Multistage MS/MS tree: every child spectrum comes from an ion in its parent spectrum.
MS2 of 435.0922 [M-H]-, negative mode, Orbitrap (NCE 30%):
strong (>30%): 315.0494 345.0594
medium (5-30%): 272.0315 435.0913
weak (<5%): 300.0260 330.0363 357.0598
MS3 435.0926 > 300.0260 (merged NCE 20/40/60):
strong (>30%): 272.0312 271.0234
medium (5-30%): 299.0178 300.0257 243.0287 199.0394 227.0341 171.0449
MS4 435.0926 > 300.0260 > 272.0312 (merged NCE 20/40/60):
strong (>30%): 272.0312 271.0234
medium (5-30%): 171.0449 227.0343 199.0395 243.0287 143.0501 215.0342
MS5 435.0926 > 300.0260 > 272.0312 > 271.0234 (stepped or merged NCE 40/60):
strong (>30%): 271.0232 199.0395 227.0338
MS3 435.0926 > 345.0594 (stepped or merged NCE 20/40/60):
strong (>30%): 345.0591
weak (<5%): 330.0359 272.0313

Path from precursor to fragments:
C20H19O11- -(C5H11O4)-> C15H8O7- -(CO)-> C14H8O6- -(H)-> C14H7O6-
C20H19O11- -(C3H6O3)-> C17H13O8-
Question: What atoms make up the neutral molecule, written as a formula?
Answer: C20H20O11
Question: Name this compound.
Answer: Irisxanthone
Question: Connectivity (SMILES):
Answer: COc1c(O)ccc2c(=O)c3c(O)c(C4OC(CO)C(O)C(O)C4O)c(O)cc3oc12
